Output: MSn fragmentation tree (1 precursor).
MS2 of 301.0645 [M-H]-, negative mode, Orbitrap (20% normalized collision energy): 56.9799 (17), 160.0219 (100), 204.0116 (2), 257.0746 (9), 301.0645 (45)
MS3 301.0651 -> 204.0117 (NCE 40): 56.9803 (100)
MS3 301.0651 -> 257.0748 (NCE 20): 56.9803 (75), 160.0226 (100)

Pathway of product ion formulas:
C15H13N2O3S- -(CO2)-> C14H13N2OS-
{"formula": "C15H14N2O3S", "smiles": "n1sc(C(=O)N2CCC(C(=O)O)C2)cc1-c1ccccc1"}
